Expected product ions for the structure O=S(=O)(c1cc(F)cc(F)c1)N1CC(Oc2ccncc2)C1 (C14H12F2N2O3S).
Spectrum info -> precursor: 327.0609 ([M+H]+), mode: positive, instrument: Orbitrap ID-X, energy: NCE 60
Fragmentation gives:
176.9818 | 13 = C6H3F2O2S+ / 160.9868 | 9 = C6H3F2OS+ / 141.0258 | 100 / 132.9918 | 8 = C5H3F2S+ / 131.0303 | 39 / 127.0354 | 3 / 111.0240 | 11 / 96.0443 | 5 = C5H6NO+ / 55.0417 | 10 = C3H5N+ / 54.0339 | 7 = C3H4N+
